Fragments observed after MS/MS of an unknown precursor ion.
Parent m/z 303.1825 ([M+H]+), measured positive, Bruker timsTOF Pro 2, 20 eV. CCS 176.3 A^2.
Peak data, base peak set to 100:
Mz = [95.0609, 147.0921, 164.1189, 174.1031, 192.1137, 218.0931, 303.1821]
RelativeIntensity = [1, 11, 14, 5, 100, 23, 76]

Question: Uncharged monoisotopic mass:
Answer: 302.1743
Question: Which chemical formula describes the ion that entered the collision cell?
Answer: C16H23N4O2+
Question: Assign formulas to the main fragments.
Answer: 218.0931 C11H12N3O2+; 192.1137 C10H14N3O+; 174.1031 C10H12N3+; 164.1189 C9H14N3+; 147.0921 C9H11N2+
Question: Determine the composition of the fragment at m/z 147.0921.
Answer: C9H11N2+
Question: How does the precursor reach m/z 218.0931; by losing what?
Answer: C5H11N
Question: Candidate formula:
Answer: C16H22N4O2
Question: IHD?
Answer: 8
Question: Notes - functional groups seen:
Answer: lactam, urea, pyridine
Question: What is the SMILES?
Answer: C1CCC(NC(=O)NCCC2CC2)C(=O)N1c1cccnc1
